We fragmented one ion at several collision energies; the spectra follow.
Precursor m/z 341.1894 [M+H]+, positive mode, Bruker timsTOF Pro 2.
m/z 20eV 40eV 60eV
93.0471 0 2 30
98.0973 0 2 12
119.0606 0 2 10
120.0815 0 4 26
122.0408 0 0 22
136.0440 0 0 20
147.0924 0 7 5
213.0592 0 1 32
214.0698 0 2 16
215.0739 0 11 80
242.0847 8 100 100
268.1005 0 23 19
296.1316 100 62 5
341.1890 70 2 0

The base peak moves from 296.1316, C16H15FN5+, at the lowest energy to 242.0847, C12H9FN5+, at the highest.
Question: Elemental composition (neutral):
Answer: C18H21FN6
Question: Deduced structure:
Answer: CN(C)C1CCCN(c2ccc3nnc(-c4ccccc4F)n3n2)C1
